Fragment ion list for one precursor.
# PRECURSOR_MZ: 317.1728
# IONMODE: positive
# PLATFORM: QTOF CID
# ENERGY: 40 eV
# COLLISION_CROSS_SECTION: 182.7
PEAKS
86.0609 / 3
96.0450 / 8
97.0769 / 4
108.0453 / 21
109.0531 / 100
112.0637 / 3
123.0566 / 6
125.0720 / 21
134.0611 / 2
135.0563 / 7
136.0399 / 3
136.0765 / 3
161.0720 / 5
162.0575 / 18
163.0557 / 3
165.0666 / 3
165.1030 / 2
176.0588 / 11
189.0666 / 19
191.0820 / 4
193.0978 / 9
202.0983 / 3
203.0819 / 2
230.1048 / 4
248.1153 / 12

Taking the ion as [M+H]+, the neutral mass is 317.1728 - 1.0073 = 316.1655 Da.
Elemental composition C15H20N6O2 (+2.4 ppm, RDBE 9), picked from 33 formulas within 10 ppm.
Reading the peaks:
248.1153 C11H14N5O2+, loss of C4H7N
193.0978 C10H13N2O2+, loss of C5H8N4
189.0666 C10H9N2O2+, loss of C5H12N4
162.0575 C9H8NO2+, loss of C6H13N5
135.0563 C7H7N2O+, loss of C8H14N4O
125.0720 C6H9N2O+, loss of C9H12N4O
109.0531 C4H5N4+, loss of C11H16N2O2
108.0453 C6H6NO+, loss of C9H15N5O
96.0450 C5H6NO+, loss of C10H15N5O
Fragment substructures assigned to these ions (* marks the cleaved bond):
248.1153 *Oc1ccnc(CNC(=O)c2nnn(C)c2C)c1
135.0563 *C(=O)NCc1cc(*)ccn1
125.0720 *NCc1cc(O*)ccn1
108.0453 *Cc1cc(O*)ccn1
The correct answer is 1,5-dimethyl-N-{[4-(pyrrolidin-3-yloxy)pyridin-2-yl]methyl}-1H-1,2,3-triazole-4-carboxamide, C15H20N6O2, SMILES Cc1c(C(=O)NCc2cc(OC3CCNC3)ccn2)nnn1C.
